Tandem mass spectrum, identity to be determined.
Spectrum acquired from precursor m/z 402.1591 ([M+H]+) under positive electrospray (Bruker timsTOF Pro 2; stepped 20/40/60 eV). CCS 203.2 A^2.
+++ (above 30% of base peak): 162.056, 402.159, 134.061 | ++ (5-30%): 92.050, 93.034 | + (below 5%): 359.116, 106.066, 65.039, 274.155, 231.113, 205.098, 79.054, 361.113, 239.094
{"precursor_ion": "C21H25ClN3O3+", "formula": "C21H24ClN3O3", "rdbe": "11", "groups": "amide, tertiary amine, benzene ring, piperazine, aryl chloride", "name": "N-(3-{4-[2-(4-chlorophenoxy)ethyl]piperazine-1-carbonyl}phenyl)acetamide", "smiles": "CC(=O)Nc1cccc(C(=O)N2CCN(CCOc3ccc(Cl)cc3)CC2)c1"}
